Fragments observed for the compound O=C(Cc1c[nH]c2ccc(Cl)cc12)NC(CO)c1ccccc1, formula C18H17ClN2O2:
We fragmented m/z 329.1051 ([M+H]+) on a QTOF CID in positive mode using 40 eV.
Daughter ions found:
77.0386:5 79.0543:4 91.0543:2 103.0546:34 120.0811:9 121.0651:11 164.0270:100 192.0214:2
